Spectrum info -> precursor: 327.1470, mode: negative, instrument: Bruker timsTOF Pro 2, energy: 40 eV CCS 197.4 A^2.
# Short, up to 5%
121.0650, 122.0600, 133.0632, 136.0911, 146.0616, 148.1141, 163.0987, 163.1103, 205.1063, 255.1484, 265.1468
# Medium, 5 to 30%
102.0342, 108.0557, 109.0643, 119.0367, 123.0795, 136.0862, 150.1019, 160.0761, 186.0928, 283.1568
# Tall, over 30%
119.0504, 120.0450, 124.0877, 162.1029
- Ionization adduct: [M-H]-
- What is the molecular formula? C17H20N4O3
- Output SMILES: CC(C)c1nc2n(n1)CC(NC(=O)c1cccc(C(=O)O)c1)CC2
